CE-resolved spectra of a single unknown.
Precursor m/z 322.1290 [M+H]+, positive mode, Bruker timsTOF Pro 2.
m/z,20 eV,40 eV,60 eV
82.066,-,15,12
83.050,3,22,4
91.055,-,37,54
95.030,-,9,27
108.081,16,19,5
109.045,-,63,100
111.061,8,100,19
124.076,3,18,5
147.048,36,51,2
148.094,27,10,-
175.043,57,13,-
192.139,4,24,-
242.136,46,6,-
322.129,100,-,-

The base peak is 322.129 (C14H22F2NO3S+) when the collision energy is low and 109.045 (C7H6F+) when it is high.
Formula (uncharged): C14H21F2NO3S
What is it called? 1-{7,7-difluoro-6-methyl-3-azabicyclo[4.1.0]heptan-3-yl}-2-[1-(methanesulfonylmethyl)cyclopropyl]ethan-1-one
Assigned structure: CC12CCN(C(=O)CC3(CS(C)(=O)=O)CC3)CC1C2(F)F
